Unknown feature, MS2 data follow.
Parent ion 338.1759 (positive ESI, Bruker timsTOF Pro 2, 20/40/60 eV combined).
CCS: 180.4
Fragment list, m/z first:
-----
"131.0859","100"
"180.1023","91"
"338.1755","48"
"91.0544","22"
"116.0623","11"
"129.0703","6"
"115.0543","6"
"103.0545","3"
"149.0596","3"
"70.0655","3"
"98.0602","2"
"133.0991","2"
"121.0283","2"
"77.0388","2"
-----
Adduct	[M+H]+
Precursor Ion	C21H24NO3+
Diagnostic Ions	91.0544 = benzyl/tropylium, 77.0388 = phenyl
Formula	C21H23NO3
Rdbe	11
Smiles	CN(CC1COc2ccccc2O1)C(=O)Cc1ccc2c(c1)CCC2
